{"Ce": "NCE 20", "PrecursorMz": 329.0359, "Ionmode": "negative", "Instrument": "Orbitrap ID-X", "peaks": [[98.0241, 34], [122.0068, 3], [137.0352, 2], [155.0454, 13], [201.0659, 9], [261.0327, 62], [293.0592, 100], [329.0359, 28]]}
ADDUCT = [M-H]-
CANDIDATE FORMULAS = C12H4F2N8O2 (+2.0 ppm), C8H9F3N4O7 (+2.6 ppm), C13H15ClN2O4S (-2.8 ppm); 56 CHNOPSFCl formulas within 5 ppm
FORMULA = C13H15ClN2O4S
FRAGMENTS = 293.0592 C13H13N2O4S-; 261.0327 C12H9N2O3S-; 155.0454 C6H7N2O3-; 98.0241 C4H4NO2-
NEUTRAL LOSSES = ClH (hydrogen chloride) to 293.0592
SMILES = COC(CNC(=O)CN1C(=O)CCC1=O)c1ccc(Cl)s1
